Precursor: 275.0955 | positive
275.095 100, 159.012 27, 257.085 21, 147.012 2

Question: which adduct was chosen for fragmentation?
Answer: [M+H]+
Question: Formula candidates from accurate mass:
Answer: C12H16ClFN2O2 (-0.8 ppm), C12H18O5S (+2.7 ppm), C14H20Cl2O (-3.3 ppm), C8H17F2N2O4P (-4.3 ppm); 16 CHNOPSFCl formulas within 5 ppm
Question: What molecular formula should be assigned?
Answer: C12H16ClFN2O2
Question: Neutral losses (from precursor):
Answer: H2O (water) to 257.085
Question: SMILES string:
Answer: Clc1cncc(F)c1NCCC1(O)CCOCC1
Question: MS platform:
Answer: Orbitrap ID-X
Question: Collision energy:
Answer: NCE 20%
